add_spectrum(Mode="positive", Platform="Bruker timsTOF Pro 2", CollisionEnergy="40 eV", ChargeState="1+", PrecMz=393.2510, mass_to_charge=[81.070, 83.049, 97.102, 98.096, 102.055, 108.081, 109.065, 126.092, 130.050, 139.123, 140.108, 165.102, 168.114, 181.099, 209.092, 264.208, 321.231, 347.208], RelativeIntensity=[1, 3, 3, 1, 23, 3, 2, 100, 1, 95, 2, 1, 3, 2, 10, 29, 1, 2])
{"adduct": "[M+H]+", "precursor_ion": "C20H33N4O4+", "formula": "C20H32N4O4", "rdbe": "7", "smiles": "CCOC(=O)NCC(=O)N1CCCC(Cc2nc(C3CCCCCC3)no2)C1"}
